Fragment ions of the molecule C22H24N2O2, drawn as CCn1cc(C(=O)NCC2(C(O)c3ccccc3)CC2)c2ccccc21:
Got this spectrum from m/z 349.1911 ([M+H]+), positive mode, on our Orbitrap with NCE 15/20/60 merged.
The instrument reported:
above 30% of base peak: [331.181, 172.076, 144.044]
5-30%: [144.080, 128.062]
below 5%: [157.052, 143.086, 116.049]
